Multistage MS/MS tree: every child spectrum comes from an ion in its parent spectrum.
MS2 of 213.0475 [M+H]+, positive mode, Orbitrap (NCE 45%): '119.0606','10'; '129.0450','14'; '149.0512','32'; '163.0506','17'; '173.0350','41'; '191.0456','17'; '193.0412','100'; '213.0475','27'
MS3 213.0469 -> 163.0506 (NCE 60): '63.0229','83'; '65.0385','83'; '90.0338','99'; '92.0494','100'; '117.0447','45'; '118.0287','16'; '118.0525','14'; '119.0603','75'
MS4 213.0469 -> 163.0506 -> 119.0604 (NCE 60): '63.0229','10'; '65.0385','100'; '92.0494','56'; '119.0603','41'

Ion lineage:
C9H7F2N2O2+ -(CF2)-> C8H7N2O2+ -(CO2)-> C7H7N2+
Neutral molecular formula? C9H6F2N2O2
Structure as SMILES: O=C(O)c1ccc2nc(C(F)F)[nH]c2c1
